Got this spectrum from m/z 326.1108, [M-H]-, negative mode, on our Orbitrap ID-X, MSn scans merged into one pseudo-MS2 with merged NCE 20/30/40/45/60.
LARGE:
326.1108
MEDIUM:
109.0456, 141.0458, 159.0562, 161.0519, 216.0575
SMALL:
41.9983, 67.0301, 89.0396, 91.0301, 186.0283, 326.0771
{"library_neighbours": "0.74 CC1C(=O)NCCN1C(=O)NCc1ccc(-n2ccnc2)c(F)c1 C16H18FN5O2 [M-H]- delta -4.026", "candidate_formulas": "C18H15F2N3O (-0.7 ppm), C9H18FN5O7 (-2.9 ppm), C13H13N9O2 (-3.5 ppm), C15H16F3N3O2 (-4.2 ppm), C13H24ClFNO3P (+4.4 ppm); 27 CHNOPSFCl formulas within 5 ppm", "formula": "C18H15F2N3O", "smiles": "Cc1ccc(F)cc1C(=O)NCc1ccc(-n2ccnc2)c(F)c1"}
